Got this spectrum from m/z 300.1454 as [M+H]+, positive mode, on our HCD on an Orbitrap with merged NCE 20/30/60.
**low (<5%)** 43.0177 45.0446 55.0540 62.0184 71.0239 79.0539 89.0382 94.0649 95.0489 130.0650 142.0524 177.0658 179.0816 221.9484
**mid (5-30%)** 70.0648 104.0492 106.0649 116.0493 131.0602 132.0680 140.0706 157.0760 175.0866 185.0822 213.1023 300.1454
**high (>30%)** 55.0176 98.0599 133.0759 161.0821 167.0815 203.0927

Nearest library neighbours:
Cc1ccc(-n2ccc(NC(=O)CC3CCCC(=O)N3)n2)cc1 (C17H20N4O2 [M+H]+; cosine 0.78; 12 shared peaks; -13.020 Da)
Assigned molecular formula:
C15H17N5O2
Which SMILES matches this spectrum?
O=C(CC1CCCC(=O)N1)Nc1cn(-c2ccccc2)nn1
